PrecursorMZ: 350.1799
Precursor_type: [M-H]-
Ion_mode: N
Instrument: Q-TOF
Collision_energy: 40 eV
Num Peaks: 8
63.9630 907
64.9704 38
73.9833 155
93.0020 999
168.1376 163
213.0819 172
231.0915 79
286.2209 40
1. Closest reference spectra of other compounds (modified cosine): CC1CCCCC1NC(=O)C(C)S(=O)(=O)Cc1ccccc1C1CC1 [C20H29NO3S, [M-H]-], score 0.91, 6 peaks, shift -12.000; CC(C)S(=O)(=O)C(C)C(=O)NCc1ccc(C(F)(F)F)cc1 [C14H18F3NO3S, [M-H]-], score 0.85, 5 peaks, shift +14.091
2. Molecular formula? C19H29NO3S
3. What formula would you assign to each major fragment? 213.0819 C10H15NO2S-; 168.1376 C10H18NO-; 93.0020 C2H5O2S-; 73.9833 C2H2OS-; 63.9630 O2S-
4. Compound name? 2-[(2,5-dimethylphenyl)methanesulfonyl]-N-(4-methylcyclohexyl)propanamide
5. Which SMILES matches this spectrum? Cc1ccc(C)c(CS(=O)(=O)C(C)C(=O)NC2CCC(C)CC2)c1
